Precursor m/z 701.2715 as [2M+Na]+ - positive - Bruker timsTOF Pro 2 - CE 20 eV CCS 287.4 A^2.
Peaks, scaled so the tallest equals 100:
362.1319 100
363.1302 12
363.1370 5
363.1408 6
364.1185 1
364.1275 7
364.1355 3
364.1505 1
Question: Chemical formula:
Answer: C19H21N3OS
